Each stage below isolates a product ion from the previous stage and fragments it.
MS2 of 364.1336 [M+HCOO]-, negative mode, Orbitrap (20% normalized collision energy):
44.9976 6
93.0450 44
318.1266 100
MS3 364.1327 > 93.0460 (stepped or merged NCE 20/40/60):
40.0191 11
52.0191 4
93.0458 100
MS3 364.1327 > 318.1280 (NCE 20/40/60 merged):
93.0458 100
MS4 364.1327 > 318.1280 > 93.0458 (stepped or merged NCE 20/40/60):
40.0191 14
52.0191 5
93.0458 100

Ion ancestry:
C17H22N3O4S- -(C12H17NO4S)-> C5H5N2-
C17H22N3O4S- -(CH2O2)-> C16H20N3O2S- -(C11H15NO2S)-> C5H5N2-
Which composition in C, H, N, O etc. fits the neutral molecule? C16H21N3O2S
In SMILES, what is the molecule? C1c2[nH]cnc2CCN1S(=O)(=O)c1ccc(C(C)(C)C)cc1
